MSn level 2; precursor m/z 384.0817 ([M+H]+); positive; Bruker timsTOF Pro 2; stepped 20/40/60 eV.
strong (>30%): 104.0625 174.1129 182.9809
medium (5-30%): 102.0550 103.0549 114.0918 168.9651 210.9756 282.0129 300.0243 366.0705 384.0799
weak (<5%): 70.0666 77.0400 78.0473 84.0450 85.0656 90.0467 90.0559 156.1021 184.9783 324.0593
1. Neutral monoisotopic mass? 383.0732
2. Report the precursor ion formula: C17H23BrNO4+
3. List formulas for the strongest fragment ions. 182.9809 C8H8Br+; 174.1129 C8H16NO3+; 104.0625 C8H8+
4. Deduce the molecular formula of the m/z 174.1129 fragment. C8H16NO3+
5. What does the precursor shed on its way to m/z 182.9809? C9H15NO4
6. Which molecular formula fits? C17H22BrNO4
7. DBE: 7
8. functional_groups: carboxylic acid, amide, benzene ring, aryl bromide
9. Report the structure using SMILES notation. O=C(O)CCN(C(=O)CCc1ccccc1Br)C1CCOCC1
